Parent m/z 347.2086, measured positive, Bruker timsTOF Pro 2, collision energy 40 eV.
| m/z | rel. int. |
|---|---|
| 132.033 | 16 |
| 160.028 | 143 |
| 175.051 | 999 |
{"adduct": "[M+H]+", "neutral_mass": "346.2005", "formula": "C18H26N4O3", "fragments": "175.051 C9H7N2O2+; 160.028 C8H4N2O2+", "name": "1-(4-{4-methoxypyrazolo[1,5-a]pyridine-3-carbonyl}-3-methylpiperazin-1-yl)-2-methylpropan-2-ol", "smiles": "COc1cccn2ncc(C(=O)N3CCN(CC(C)(C)O)CC3C)c12"}
